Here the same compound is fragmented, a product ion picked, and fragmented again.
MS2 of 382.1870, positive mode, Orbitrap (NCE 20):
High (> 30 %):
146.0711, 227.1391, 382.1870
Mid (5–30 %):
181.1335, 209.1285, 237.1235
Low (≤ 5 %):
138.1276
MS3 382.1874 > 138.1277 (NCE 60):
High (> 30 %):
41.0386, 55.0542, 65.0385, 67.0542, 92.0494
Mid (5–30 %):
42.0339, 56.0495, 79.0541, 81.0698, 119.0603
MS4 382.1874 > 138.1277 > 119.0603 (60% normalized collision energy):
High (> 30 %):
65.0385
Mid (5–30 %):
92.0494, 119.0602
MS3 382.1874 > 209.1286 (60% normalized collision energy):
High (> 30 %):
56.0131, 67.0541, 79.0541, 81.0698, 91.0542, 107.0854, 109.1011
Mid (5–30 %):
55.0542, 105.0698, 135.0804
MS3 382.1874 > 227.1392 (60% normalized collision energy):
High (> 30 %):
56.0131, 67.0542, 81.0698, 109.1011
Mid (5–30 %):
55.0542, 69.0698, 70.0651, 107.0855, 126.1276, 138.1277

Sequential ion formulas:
C20H24N5O3+ -(C11H8N4O3)-> C9H16N+
C20H24N5O3+ -(C9H7N3O)-> C11H17N2O2+
Question: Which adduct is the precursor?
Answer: [M+H]+
Question: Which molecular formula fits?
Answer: C20H23N5O3
Question: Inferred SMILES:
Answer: c12cc(NC(=O)CN3C(=O)NC4(CC(C)CC(C)C4)C3=O)ccc1nccn2
